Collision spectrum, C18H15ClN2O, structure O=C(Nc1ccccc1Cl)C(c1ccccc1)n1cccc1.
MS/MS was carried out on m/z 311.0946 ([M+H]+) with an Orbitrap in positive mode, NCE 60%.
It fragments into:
125.0149	8	C7H6Cl+
129.0694	23
138.0102	77	C7H5ClN+
156.0805	62	C11H10N+
158.0837	27
159.0915	100
160.0757	14
166.0053	90	C8H5ClNO+
180.0808	13	C13H10N+
209.0834	8
216.0576	36	C13H11ClN+
